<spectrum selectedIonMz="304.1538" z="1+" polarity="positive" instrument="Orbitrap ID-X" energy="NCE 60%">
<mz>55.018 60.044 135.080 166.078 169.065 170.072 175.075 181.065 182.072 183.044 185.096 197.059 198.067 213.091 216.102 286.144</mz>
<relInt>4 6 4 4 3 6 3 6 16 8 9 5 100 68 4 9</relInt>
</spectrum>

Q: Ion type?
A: [M+H]+
Q: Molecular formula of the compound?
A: C17H21NO4
Q: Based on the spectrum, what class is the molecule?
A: Alkaloids and derivatives > Amaryllidaceae alkaloids
Q: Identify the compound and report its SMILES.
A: COc1ccc2c3c1OC1CC(O)C=CC31CC[N+](C)([O-])C2
Q: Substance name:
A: Galanthamine N-Oxide
